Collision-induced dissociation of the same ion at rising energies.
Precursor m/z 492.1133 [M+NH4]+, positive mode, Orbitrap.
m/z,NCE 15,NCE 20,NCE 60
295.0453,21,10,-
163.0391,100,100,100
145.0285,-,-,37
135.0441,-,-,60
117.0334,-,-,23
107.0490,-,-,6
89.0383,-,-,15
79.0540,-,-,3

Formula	C22H18O12
Class	Carboxylic acids and derivatives / Tetracarboxylic acids and derivatives
Smiles	c1(O)ccc(C=CC(=O)OC(C(=O)O)C(OC(=O)C=Cc2ccc(O)c(O)c2)C(=O)O)cc1O
Name	Chicoric acid
Main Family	Asteraceae
